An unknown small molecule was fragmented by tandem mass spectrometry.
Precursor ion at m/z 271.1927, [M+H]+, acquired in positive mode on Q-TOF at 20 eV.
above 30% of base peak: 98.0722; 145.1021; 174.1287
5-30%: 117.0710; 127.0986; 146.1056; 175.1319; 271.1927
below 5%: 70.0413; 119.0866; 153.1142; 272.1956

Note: [M+H]+ assumed; M = 271.1927 - 1.0073 = 270.1854 Da.
10 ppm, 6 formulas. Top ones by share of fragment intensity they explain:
C13H23FN4O -0.6 ppm, 20%
C16H22N4 +3.6 ppm, 92%
C10H24F2N4O2 -4.8 ppm, 5%
C15H26O4 +8.6 ppm, 1%
C13H26N4S -8.9 ppm, 19%
Since C16H22N4 explains more fragment intensity than any rival, it was chosen (+3.6 ppm, RDBE 8).
Annotated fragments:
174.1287 C12H16N+, loss of C4H7N3
145.1021 C11H13+, loss of C5H10N4
127.0986 C5H11N4+, loss of C11H12
117.0710 C9H9+, loss of C7H14N4
98.0722 C4H8N3+, loss of C12H15N
Suggested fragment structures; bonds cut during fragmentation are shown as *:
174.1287 *CNC1CC(C)(c2ccccc2)C1
145.1021 *C1CC(C)(c2ccccc2)C1
127.0986 *NCc1ncnn1CC
98.0722 *c1ncnn1CC
The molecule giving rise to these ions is CCn1ncnc1CNC1CC(C)(c2ccccc2)C1 (C16H22N4).
No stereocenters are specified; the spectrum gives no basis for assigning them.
